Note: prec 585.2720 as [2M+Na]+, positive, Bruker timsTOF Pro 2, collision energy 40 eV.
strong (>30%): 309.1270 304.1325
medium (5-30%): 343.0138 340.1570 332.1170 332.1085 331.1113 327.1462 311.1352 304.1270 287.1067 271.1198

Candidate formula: C15H20FNO3
Write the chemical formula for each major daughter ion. 304.1325 C15H20FNNaO3+
